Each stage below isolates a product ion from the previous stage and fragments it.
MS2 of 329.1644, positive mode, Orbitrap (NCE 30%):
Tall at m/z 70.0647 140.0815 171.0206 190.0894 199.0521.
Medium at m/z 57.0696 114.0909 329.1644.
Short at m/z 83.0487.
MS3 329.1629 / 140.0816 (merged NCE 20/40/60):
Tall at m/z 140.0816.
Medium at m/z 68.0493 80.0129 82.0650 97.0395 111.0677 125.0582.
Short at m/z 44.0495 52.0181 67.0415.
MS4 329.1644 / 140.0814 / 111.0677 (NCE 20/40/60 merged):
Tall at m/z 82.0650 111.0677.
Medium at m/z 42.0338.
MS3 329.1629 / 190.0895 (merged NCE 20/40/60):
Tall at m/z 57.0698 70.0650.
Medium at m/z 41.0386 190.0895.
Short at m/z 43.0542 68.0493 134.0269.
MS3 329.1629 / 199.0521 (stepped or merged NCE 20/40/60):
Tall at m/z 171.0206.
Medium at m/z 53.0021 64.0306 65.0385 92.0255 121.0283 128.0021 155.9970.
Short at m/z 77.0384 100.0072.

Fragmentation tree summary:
C14H25N4O3S+, minus C8H15NO2S gives C6H10N3O+, minus HN2 gives C6H9NO+
C14H25N4O3S+, minus C6H9N3O gives C8H16NO2S+
ADDUCT	[M+H]+
FORMULA	C14H24N4O3S
SMILES	CCCCS(=O)(=O)N1CCC(Oc2ccc(N(C)C)nn2)C1
